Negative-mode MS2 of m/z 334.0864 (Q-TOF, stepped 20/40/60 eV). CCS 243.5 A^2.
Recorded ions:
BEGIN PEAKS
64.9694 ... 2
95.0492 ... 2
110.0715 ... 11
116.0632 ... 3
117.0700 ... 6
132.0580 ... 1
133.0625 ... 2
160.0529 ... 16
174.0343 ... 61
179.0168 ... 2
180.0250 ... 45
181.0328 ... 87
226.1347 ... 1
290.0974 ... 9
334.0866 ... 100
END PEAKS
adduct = [M-H]-
formula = C15H17N3O4S
smiles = CN(c1cnn(C)c1)S(=O)(=O)c1cc(C(=O)O)cc2c1CCC2
